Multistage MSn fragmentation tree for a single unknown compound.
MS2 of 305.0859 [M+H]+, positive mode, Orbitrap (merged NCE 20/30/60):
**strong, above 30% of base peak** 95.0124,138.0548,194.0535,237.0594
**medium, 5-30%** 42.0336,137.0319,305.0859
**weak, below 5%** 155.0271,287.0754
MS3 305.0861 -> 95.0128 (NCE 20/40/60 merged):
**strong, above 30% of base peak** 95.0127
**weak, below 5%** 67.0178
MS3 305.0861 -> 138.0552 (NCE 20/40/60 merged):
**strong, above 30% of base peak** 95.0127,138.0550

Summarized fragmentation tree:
C11H12F3N4O3+ -(C6H9F3N4O)-> C5H3O2+
C11H12F3N4O3+ -(C4H4F3N3O)-> C7H8NO2+
Which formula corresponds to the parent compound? C11H11F3N4O3. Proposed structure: Cn1c(C(F)(F)F)nn(CCNC(=O)c2ccco2)c1=O.
